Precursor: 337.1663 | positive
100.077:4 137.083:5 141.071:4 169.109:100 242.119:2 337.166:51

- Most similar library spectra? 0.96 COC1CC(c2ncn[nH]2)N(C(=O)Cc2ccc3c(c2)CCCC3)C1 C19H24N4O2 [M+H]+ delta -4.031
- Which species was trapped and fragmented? [M+H]+
- Monoisotopic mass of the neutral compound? 336.1586
- What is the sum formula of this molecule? C19H20N4O2
- What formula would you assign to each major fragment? 169.109 C7H13N4O+; 141.071 C11H9+; 137.083 C6H9N4+; 100.077 C5H10NO+
- Interpret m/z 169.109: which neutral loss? C12H8O
- Resolved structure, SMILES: C(=O)(Cc1ccc2ccccc2c1)N1CC(OC)CC1c1ncn[nH]1
- MS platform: Bruker timsTOF Pro 2
- Collision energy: 20 eV
- CCS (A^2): 179.6
